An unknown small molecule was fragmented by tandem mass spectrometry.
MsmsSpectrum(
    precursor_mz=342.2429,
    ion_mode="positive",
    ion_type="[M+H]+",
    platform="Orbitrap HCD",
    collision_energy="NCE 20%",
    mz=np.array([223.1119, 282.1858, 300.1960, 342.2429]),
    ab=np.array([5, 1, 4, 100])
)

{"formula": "C22H31NO2", "name": "Desfesoterodine", "smiles": "CC(C)N(CCC(c1ccccc1)c1cc(CO)ccc1O)C(C)C"}
